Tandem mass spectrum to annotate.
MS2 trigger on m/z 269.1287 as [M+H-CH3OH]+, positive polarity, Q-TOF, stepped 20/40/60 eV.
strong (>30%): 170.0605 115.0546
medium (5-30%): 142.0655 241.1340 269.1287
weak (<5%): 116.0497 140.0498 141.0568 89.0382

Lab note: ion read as [M+H-CH3OH]+, so M = 269.1287 + 31.0189 = 300.1476 Da.
10 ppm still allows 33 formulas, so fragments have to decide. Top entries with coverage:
C8H22FN6O3P +0.4 ppm, 97%
C17H20N2O3 +0.8 ppm, 97%
C10H17FN8O2 +6.0 ppm, 92%
Rather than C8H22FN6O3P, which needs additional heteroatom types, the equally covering C17H20N2O3 is selected (+0.8 ppm, RDBE 9).
Given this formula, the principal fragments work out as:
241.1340 C15H17N2O+, loss of carbon monoxide (CO)
170.0605 C11H8NO+, loss of C5H9NO
142.0655 C10H8N+, loss of C6H9NO2
141.0568 C10H7N+, loss of C6H10NO2
140.0498 C10H6N+, loss of C6H11NO2
Fragmentation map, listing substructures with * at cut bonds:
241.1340 *C(C)(C)N(C)C(=O)c1cccc2ccc(C)nc12
170.0605 *C(=O)c1cccc2ccc(C)nc12
142.0655 *c1cccc2ccc(C)nc12
141.0568 *c1cccc2ccc(C)nc12
We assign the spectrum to methyl 2-methyl-2-[N-methyl-1-(2-methylquinolin-8-yl)formamido]propanoate, formula C17H20N2O3, SMILES COC(=O)C(C)(C)N(C)C(=O)c1cccc2ccc(C)nc12.
